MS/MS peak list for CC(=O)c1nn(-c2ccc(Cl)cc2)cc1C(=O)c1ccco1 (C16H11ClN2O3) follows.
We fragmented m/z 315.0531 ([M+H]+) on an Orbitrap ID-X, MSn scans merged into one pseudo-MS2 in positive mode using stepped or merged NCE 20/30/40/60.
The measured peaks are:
43.018:46 C2H3O+, 138.010:3, 205.016:9 C10H6ClN2O+, 247.027:100 C12H8ClN2O2+, 265.038:5, 315.054:3 C16H12ClN2O3+
